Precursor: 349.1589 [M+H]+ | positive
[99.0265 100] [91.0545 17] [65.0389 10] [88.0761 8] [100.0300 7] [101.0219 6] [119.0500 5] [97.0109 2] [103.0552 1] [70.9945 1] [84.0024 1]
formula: C18H24N2O3S
fragments: 99.0265 C5H7S+, 91.0545 C7H7+, 65.0389 C5H5+
smiles: O=C(NCC1(N2CCOCC2)CCSC1)C1Cc2ccccc2O1
instrument: Bruker timsTOF Pro 2
collision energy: 60 eV
ccs: 179.4
